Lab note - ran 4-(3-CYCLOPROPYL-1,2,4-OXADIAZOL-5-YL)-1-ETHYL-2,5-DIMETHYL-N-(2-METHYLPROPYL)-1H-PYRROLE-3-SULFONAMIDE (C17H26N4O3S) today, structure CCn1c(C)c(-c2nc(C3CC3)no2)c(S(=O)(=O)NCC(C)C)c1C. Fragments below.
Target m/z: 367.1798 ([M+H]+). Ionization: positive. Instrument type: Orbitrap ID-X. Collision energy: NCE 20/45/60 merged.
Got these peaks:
mz <- c(367.1790, 294.0906, 246.1238, 230.1290, 197.0506, 189.1024, 182.0811, 182.0635, 180.0479, 179.0816, 163.0866, 151.0864, 135.0551, 107.0602, 95.0490, 94.0650, 79.0541, 70.0650, 69.0334, 53.0385)
intensity <- c(100, 29, 41, 35, 18, 5, 13, 5, 4, 5, 57, 11, 22, 14, 5, 4, 3, 10, 8, 4)
